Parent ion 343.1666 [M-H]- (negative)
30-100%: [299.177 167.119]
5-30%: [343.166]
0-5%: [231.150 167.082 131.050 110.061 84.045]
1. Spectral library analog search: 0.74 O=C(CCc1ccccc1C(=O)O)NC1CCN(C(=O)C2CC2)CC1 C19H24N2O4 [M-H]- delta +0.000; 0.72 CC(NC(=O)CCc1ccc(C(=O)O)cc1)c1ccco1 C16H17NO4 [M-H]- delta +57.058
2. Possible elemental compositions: C19H24N2O4 (+0.8 ppm), C17H21FN6O (-6.4 ppm), C22H26ClF (+9.2 ppm); 52 CHNOPSFCl formulas within 10 ppm
3. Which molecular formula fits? C19H24N2O4
4. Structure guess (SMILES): C1(C(=O)O)(C(=O)N2CCCN(C(=O)CCc3ccccc3)CC2)CC1
5. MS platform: Bruker timsTOF Pro 2
6. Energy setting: 20 eV
7. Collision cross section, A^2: 187.0
